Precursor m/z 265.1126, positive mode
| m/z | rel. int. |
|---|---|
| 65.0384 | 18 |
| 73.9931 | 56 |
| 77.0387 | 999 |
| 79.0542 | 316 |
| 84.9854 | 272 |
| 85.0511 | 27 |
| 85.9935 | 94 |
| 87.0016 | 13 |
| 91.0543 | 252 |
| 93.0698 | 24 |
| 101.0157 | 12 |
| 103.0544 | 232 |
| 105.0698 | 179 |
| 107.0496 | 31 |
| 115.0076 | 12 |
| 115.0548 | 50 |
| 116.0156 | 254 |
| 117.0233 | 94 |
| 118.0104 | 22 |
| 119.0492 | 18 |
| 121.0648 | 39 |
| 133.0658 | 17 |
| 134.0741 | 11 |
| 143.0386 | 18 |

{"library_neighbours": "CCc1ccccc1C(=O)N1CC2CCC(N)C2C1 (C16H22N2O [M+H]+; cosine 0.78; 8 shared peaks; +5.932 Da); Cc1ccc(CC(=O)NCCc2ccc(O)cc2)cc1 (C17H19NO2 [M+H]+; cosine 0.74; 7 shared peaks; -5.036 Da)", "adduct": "[M+H]+", "candidate_formulas": "C9H14F6N2 (-3.0 ppm), C12H16N4OS (+3.2 ppm), C11H21ClN2OS (-3.7 ppm), C11H18ClFN2O2 (+4.7 ppm), C14H14F2N2O (-7.9 ppm); 21 CHNOPSFCl formulas within 10 ppm", "formula": "C12H16N4OS", "fragments": "103.0544 C8H7+; 91.0543 C7H7+; 84.9854 C2HN2S+; 79.0542 C6H7+; 77.0387 C6H5+", "diagnostic_ions": "77.0387 = phenyl", "smiles": "Cc1cccc(C)c1OCCSc1nnc(N)[nH]1", "instrument": "Bruker timsTOF Pro 2", "collision_energy": "60 eV", "ccs": "159.4"}
